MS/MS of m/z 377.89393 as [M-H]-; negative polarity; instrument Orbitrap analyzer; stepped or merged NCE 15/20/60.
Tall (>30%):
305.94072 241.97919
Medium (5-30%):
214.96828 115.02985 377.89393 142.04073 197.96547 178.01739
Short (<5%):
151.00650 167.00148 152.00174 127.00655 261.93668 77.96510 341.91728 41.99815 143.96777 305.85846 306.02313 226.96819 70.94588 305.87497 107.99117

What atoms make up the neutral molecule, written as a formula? C8H8Cl3N3O4S2
Ion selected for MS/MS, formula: C8H7Cl3N3O4S2-
What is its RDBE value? 5
What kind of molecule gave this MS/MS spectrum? Benzothiadiazines
Report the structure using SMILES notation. NS(=O)(=O)c1cc2c(cc1Cl)NC(C(Cl)Cl)NS2(=O)=O
